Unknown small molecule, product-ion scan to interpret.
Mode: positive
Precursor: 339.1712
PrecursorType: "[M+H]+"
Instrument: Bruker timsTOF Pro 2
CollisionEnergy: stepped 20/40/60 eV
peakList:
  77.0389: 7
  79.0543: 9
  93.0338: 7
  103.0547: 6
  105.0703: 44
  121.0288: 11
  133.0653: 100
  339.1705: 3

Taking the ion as [M+H]+, the neutral mass is 339.1712 - 1.0073 = 338.1639 Da.
formula_candidates=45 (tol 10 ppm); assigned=C20H22N2O3; error=+2.6 ppm; rdbe=11
Product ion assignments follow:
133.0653 C9H9O+, loss of C11H14N2O2
121.0288 C7H5O2+, loss of C13H18N2O
105.0703 C8H9+, loss of C12H14N2O3
93.0338 C6H5O+, loss of C14H18N2O2
79.0543 C6H7+, loss of C14H16N2O3
Assign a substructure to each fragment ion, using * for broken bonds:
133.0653 *C(=O)c1cccc(C)c1C
121.0288 *C(=O)c1cccc(O)c1
105.0703 *c1cccc(C)c1C
93.0338 *c1cccc(O)c1
The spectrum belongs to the C20H22N2O3 compound Cc1cccc(C(=O)N2CCN(C(=O)c3cccc(O)c3)CC2)c1C.
